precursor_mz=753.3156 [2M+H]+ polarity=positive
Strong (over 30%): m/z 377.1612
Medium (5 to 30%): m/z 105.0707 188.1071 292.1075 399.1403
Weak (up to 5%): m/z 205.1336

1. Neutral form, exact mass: 376.1535
2. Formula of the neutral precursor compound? C21H20N4O3
3. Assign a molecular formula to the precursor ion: C42H41N8O6+
4. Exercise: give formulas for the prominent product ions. 377.1612 C21H21N4O3+; 292.1075 C17H14N3O2+; 188.1071 C12H14NO+; 105.0707 C8H9+
5. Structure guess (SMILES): O=C(NCc1cccc(CN2CCCC2=O)c1)c1n[nH]c2ccccc2c1=O
6. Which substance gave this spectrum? 4-oxo-N-({3-[(2-oxopyrrolidin-1-yl)methyl]phenyl}methyl)-1,4-dihydrocinnoline-3-carboxamide
7. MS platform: Bruker timsTOF Pro 2
8. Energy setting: 20/40/60 eV combined
9. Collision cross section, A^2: 264.2
